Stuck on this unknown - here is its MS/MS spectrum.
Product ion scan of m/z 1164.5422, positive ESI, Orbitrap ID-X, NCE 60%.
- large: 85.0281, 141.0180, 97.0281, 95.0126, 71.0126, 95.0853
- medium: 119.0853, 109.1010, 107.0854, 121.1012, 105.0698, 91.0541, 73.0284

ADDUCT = [M+NH4]+
FORMULA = C54H82O26
SMILES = CC1OC(OC2C(OC3C(OC4C(OC5CCC6(C)C(CCC7(C)C6CC=C6C8CC(C)(C(=O)O)CCC8(C)CCC67C)C5(C)CO)OC(C(=O)O)C(O)C4O)OC(C(=O)O)C(O)C3O)OC(C(=O)O)C(O)C2O)C(O)C(O)C1O
